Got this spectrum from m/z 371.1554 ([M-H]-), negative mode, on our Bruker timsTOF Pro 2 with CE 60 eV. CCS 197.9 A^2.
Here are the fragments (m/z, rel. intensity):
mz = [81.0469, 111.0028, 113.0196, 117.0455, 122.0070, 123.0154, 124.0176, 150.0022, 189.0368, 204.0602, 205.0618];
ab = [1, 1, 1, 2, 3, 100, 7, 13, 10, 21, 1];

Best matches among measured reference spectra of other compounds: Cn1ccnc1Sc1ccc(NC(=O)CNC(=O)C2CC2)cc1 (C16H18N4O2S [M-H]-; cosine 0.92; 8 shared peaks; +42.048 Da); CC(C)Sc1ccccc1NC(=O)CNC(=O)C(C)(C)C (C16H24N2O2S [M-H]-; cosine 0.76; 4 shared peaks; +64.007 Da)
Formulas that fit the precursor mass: C19H24N4O2S (+1.8 ppm), C12H24F3N6O2P (-6.4 ppm), C19H29FO2S2 (+9.1 ppm); 83 CHNOPSFCl formulas within 10 ppm
What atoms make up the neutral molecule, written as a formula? C19H24N4O2S
What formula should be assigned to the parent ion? C19H23N4O2S-
Q: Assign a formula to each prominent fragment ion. 204.0602 C10H10N3S-; 150.0022 C7H4NOS-; 123.0154 C6H5NS-; 122.0070 C6H4NS-
Deduced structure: CC(=O)NC1(C(=O)Nc2ccc(Sc3nccn3C)cc2)CCCCC1
